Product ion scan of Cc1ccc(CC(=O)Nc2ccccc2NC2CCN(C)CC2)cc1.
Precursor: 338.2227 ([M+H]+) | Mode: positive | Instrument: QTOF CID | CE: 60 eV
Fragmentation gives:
data <- data.frame(mz = c(69.0702, 70.0655, 79.0548, 82.0653, 83.0731, 96.0821, 98.0975, 105.0707, 109.0766),
  int = c(4, 40, 2, 5, 9, 11, 100, 22, 4))
Collision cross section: 178.0
